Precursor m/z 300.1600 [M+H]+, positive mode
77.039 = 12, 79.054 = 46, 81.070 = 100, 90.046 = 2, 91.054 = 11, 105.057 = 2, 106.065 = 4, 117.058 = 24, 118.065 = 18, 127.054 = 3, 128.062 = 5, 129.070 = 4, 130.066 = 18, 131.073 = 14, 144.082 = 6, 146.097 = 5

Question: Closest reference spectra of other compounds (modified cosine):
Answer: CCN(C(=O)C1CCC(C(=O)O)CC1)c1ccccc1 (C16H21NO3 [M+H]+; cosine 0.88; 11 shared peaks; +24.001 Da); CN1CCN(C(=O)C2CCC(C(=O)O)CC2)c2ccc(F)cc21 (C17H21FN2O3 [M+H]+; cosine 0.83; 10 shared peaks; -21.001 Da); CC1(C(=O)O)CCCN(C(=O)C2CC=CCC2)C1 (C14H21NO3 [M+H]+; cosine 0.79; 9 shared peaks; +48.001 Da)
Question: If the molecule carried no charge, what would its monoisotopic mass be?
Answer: 299.1521
Question: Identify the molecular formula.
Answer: C18H21NO3
Question: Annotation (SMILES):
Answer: O=C(O)C1CCC(C(=O)N2CC3(CC3)c3ccccc32)CC1
Question: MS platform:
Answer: Bruker timsTOF Pro 2
Question: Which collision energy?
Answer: 60 eV
Question: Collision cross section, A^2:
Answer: 175.0
